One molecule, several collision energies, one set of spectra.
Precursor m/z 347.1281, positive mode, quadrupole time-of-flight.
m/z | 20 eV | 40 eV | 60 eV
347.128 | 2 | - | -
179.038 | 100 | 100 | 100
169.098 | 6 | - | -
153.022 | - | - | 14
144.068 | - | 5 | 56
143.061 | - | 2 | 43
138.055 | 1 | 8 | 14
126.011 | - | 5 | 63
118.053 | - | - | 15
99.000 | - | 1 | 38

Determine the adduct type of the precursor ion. [M+H]+
Exercise: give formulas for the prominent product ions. 179.038 C9H8ClN2+; 153.022 C7H6ClN2+; 144.068 C9H8N2+; 143.061 C9H7N2+; 138.055 C7H8NO2+; 118.053 C7H6N2+
Chemical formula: C17H19ClN4O2
Any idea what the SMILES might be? CCc1nc(C(=O)N(C)C(C)c2nc3cc(Cl)ccc3[nH]2)c(C)o1
